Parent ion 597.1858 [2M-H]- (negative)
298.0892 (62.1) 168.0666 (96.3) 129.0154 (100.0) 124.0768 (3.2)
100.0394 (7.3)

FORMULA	C14H15F2NO4
FRAGMENTS	298.0892 C14H14F2NO4-, 168.0666 C8H10NO3-, 100.0394 C4H6NO2-
RDBE	7
SMILES	O=C(CCCOc1ccc(F)cc1F)NC1(C(=O)O)CC1
INSTRUMENT	Bruker timsTOF Pro 2
COLLISION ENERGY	40 eV
CCS	231.4
